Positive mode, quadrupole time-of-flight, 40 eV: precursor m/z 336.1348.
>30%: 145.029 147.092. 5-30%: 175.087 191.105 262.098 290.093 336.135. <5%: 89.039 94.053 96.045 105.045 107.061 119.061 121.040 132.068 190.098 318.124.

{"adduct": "[M+H]+", "neutral_mass": "335.1270", "precursor_ion": "C19H18N3O3+", "fragments": "290.093 C17H12N3O2+; 262.098 C16H12N3O+; 175.087 C10H11N2O+; 147.092 C9H11N2+; 145.029 C9H5O2+", "neutral_losses": "C3H6O2 (C3H6O2 (methyl acetate or propionic acid)) to 262.098", "formula": "C19H17N3O3", "rdbe": "13", "groups": "amide, lactam, benzene ring, pyridine, furan", "smiles": "O=C(NC1CCCN(c2cccnc2)C1=O)c1cc2ccccc2o1"}
